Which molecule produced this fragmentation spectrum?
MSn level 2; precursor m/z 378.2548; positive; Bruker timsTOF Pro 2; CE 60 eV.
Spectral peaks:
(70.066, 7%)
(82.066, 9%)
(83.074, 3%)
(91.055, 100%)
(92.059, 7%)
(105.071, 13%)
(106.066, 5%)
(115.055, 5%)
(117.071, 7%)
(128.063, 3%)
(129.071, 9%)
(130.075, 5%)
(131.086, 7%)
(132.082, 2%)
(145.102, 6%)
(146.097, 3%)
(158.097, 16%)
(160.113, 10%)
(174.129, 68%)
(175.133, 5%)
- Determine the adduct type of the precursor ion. [M+H]+
- Proposed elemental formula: C24H31N3O
- Molecular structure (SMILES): O=C(CN1CCCC1Cc1ccccc1)NCC1CCN(c2ccccc2)C1
